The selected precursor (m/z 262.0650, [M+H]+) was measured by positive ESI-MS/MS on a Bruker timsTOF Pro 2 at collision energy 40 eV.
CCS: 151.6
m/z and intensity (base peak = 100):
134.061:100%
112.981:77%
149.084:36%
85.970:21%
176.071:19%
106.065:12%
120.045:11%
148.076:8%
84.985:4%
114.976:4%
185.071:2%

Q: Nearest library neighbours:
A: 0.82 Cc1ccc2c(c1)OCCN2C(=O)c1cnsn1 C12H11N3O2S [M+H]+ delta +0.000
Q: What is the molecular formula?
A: C12H11N3O2S
Q: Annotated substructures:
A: amide; benzene ring
Q: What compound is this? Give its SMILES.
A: CC1COc2ccccc2N1C(=O)c1cnsn1
